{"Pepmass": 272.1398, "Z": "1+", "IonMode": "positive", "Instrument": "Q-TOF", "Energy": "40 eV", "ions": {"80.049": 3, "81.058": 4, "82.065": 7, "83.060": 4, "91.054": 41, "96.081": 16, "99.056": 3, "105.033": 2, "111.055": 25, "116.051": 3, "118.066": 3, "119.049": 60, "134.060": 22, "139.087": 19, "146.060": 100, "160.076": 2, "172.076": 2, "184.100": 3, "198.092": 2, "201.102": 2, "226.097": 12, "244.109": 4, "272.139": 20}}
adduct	[M+H-CH3OH]+
neutral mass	303.1583
precursor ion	C15H18N3O2+
fragments	146.060 C9H8NO+, 134.060 C8H8NO+, 119.049 C8H7O+, 111.055 C5H7N2O+, 91.054 C7H7+
formula	C16H21N3O3
smiles	COCc1ccccc1C(=O)N1CCC2C(C1)NC(=O)N2C
